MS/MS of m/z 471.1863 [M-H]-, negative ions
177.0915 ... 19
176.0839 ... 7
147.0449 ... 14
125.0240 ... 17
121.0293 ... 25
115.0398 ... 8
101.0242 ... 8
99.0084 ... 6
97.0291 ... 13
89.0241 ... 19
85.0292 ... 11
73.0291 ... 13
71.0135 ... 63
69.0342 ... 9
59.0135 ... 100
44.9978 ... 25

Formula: C22H32O11
Precursor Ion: C22H31O11-
Smiles: OC1C(COC2OCC(O)(CO)C2O)OC(Oc2ccc(O)c(CC=C(C)C)c2)C(O)C1O
Instrument: Orbitrap ID-X
Collision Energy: NCE 60
